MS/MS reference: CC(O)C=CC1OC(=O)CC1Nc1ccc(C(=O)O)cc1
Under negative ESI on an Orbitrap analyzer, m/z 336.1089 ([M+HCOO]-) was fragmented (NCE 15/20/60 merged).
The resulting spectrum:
[290.102, 1000] "C15H16NO5-"
[246.112, 144] "C14H16NO3-"
[136.040, 49] "C7H6NO2-"
[135.032, 23] "C7H5NO2-"
